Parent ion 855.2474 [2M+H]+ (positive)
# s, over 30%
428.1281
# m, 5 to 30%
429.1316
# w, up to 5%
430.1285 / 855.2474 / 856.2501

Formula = C21H21N3O5S
Instrument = Bruker timsTOF Pro 2
Collision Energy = 20 eV
Ccs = 277.3
